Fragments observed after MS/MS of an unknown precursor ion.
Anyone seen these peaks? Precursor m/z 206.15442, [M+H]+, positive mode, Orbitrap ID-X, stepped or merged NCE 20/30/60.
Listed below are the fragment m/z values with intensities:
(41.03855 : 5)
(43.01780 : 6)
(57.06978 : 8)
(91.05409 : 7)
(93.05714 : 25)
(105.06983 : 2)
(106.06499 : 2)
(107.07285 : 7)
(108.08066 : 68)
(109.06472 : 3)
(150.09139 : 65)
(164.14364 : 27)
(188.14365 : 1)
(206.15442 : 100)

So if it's [M+H]+, the molecule itself is 206.15442 - 1.0073 = 205.1471 Da.
Only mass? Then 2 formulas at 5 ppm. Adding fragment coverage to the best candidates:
C13H19NO +2.3 ppm, 100%
C10H20FNO2 -3.2 ppm, 8%
Going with C13H19NO here - most fragments fit it, +2.3 ppm off, RDBE 5.
Annotated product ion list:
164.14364 C11H18N+, loss of ketene (C2H2O)
150.09139 C9H12NO+, loss of butene (C4H8)
108.08066 C7H10N+, loss of C6H10O
107.07285 C7H9N+, loss of C6H11O
91.05409 C7H7+, loss of C6H13NO; benzyl/tropylium
57.06978 C4H9+, loss of C9H11NO; butyl cation
43.01780 C2H3O+, loss of C11H17N
41.03855 C3H5+, loss of C10H15NO
Annotation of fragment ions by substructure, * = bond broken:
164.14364 *Nc1ccc(CCCC)cc1C
150.09139 *c1ccc(NC(C)=O)c(C)c1
108.08066 *Nc1ccc(*)cc1C
107.07285 *Nc1ccc(*)cc1C
We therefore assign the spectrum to CCCCc1ccc(NC(C)=O)c(C)c1, a compound of formula C13H19NO.
Likely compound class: Benzenoids > Benzene and substituted derivatives > Anilides
